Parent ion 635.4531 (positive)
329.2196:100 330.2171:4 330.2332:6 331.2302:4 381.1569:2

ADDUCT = [2M+Na]+
NEUTRAL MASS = 306.2307
FORMULA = C18H30N2O2
FRAGMENTS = 329.2196 C18H30N2NaO2+
INSTRUMENT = Bruker timsTOF Pro 2
COLLISION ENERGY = stepped 20/40/60 eV
CCS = 272.3
